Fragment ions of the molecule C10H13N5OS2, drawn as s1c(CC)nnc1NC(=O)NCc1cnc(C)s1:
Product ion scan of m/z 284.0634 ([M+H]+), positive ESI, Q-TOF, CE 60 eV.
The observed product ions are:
- tall [over 30%]: 100.022 [C4H6NS+],113.030 [C5H7NS+],155.028 [C6H7N2OS+]
- medium [5 to 30%]: 69.009 [C2HN2O+],70.996,72.004,86.007 [C3H4NS+],112.022 [C5H6NS+],156.024 [C5H6N3OS+]
- short [up to 5%]: 75.002,84.987 [C2HN2S+],85.971,88.022,98.006 [C4H4NS+],100.981,130.044 [C4H8N3S+]
